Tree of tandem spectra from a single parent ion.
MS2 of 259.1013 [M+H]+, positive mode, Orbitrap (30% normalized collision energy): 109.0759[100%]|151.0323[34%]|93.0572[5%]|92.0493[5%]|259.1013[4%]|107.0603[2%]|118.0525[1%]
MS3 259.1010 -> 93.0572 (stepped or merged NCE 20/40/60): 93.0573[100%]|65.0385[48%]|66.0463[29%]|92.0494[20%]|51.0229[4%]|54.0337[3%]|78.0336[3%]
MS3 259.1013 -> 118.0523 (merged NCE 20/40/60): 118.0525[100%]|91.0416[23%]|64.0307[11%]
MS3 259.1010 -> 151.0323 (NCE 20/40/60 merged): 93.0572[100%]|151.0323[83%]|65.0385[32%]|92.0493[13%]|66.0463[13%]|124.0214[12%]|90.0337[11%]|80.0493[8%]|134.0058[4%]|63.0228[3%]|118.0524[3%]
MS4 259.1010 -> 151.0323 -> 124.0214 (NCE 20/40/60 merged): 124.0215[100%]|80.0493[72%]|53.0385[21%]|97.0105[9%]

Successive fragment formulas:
C13H15N4S+ -(C7H8N3S)-> C6H7N+
C13H15N4S+ -(C6H9N2S)-> C7H6N2+
C13H15N4S+ -(C6H8N2)-> C7H7N2S+ -(CHN)-> C6H6NS+
Question: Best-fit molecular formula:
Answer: C13H14N4S
Question: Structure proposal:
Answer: Nc1ccc(N=C(S)Nc2ccc(N)cc2)cc1
Question: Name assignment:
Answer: 1,3-bis(4-aminophenyl)thiourea
